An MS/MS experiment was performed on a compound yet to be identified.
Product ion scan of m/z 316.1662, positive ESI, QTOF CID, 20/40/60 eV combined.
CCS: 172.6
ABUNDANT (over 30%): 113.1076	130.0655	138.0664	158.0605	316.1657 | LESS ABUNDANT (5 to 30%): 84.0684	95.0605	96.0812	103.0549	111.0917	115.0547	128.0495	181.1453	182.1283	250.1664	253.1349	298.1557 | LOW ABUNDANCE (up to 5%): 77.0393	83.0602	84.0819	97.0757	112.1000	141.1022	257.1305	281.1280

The [M+H]+ assignment implies a neutral mass of 316.1662 - 1.0073 = 315.1589 Da.
10 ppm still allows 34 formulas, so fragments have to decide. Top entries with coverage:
C8H23FN7O3P +1.7 ppm, 87%
C17H21N3O3 +2.0 ppm, 99%
C11H22N7O2P +5.3 ppm, 74%
C15H18FN7 -5.9 ppm, 88%
m/z 298.1557 fits C17H21N3O3 (as C17H20N3O2+) and rules out C15H18FN7.
Assigned: C17H21N3O3; ppm error +2.0; rings + double bonds 9.
Diagnostic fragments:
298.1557 C17H20N3O2+, loss of water (H2O)
253.1349 C16H17N2O+, loss of CH5NO2
158.0605 C10H8NO+, loss of C7H14N2O2
130.0655 C9H8N+, loss of C8H14N2O3
128.0495 C9H6N+, loss of C8H16N2O3
113.1076 C6H13N2+, loss of C11H9NO3
96.0812 C6H10N+, loss of C11H12N2O3
95.0605 C5H7N2+, loss of C12H15NO3
84.0684 C4H8N2+, loss of C13H14NO3
Q: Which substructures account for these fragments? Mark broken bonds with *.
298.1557 *C1(CC(N)=O)CCCN(Cc2cc3ccccc3[nH]c2=O)C1
253.1349 *CC1(*)CCCN(Cc2cc3ccccc3[nH]c2=O)C1
158.0605 *Cc1cc2ccccc2[nH]c1=O
Correct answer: NC(=O)CC1(O)CCCN(Cc2cc3ccccc3[nH]c2=O)C1 with formula C17H21N3O3
